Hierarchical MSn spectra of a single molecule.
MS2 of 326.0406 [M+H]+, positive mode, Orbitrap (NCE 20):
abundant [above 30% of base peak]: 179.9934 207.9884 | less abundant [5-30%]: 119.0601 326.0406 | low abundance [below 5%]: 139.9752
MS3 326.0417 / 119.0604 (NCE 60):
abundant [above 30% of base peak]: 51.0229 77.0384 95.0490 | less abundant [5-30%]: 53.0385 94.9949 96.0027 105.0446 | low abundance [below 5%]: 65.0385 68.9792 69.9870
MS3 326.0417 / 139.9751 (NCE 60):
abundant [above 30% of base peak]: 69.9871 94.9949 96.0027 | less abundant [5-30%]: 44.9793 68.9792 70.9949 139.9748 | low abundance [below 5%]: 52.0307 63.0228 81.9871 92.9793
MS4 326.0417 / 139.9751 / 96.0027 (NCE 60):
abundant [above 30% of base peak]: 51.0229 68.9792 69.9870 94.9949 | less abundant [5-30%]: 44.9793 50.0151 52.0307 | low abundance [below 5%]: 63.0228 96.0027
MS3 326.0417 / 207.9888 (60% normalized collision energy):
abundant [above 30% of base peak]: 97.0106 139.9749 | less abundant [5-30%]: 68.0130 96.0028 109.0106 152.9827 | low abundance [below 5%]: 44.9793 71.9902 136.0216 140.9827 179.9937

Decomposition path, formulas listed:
C16H12N3OS2+, minus C9H5NOS2 gives C7H7N2+
{"formula": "C16H11N3OS2", "smiles": "c1ccccc1-c1noc(Cc2nc(-c3cccs3)cs2)n1"}
